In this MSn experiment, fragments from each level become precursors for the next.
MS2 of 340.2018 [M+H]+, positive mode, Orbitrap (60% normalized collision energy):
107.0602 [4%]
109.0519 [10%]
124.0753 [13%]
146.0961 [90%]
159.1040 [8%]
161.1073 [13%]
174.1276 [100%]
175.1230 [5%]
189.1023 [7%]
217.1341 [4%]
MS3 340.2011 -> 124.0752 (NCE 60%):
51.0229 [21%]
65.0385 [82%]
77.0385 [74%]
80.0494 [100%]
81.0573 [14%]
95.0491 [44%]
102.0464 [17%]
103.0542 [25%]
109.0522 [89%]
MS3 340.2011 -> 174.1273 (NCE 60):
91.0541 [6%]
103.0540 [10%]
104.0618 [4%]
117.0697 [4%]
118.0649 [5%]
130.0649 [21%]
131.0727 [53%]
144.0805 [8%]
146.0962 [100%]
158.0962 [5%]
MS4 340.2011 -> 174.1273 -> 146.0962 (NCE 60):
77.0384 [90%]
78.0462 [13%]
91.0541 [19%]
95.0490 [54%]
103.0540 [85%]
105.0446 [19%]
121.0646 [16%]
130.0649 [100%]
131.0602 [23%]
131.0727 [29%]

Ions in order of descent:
C20H26N3O2+ -(C13H16N2O)-> C7H10NO+
C20H26N3O2+ -(C8H10N2O2)-> C12H16N+ -(C2H4)-> C10H12N+
Question: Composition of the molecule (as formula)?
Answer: C20H25N3O2
Question: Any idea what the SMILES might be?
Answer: C1CCc2cc(CCNC(=O)Nc3ccccc3OC)ccc2N1C
